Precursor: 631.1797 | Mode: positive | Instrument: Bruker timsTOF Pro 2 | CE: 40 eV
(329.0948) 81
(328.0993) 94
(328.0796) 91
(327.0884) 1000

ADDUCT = [2M+Na]+
FORMULA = C17H12N4O2
PRECURSOR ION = C34H24N8NaO4+
